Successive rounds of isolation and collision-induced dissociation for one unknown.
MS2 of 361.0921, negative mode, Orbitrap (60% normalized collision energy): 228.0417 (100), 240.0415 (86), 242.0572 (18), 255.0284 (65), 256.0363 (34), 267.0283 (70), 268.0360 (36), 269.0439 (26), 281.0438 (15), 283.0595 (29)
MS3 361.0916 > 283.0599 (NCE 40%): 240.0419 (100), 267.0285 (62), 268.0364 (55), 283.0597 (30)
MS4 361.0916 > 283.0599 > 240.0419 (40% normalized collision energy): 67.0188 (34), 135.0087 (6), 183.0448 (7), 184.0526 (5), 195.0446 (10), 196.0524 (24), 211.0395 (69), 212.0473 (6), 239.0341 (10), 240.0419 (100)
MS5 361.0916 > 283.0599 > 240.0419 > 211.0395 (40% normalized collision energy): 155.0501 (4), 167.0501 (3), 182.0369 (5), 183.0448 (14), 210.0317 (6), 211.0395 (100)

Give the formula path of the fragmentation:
C18H17O8- -(C2H6O3)-> C16H11O5- -(C2H3O)-> C14H8O4- -(CHO)-> C13H7O3-
adduct	[M-H]-
formula	C18H18O8
class	Organoheterocyclic compounds > Benzopyrans > 1-benzopyrans
smiles	COc1cc(O)c(C(CO)C(O)CO)c2oc3cccc(O)c3c(=O)c12
name	Secosterigmatocystin
reported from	Bipolaris sorokiniana, Aspergillus nidulans
